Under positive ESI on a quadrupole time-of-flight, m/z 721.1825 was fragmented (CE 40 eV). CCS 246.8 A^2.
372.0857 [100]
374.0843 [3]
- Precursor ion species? [2M+Na]+
- Neutral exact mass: 349.0959
- Which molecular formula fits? C15H18F3NO3S
- Ion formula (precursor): C30H36F6N2NaO6S2+
